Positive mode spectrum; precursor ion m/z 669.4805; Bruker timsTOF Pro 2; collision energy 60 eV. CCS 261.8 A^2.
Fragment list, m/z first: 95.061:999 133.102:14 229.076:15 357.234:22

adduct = [2M+H]+
formula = C18H30N4O2
smiles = CC(C)N(Cc1cnn(C)c1)C(=O)CNC(=O)CC1CCCCC1
